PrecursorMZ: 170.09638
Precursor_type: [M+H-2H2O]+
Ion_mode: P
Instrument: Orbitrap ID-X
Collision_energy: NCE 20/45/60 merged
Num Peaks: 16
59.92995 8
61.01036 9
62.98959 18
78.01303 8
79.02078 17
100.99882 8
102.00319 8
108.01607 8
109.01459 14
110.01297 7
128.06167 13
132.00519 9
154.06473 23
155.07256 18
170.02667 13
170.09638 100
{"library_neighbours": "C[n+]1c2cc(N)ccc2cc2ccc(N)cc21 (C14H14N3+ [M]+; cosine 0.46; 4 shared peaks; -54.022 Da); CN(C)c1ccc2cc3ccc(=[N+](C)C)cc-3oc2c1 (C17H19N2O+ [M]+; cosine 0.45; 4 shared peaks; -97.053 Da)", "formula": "C12H15NO2", "neutral_losses": "CH3 (a methyl radical) to 155.07256", "smiles": "c1c(C)ccc(N2CCCC2)c1C(=O)O"}
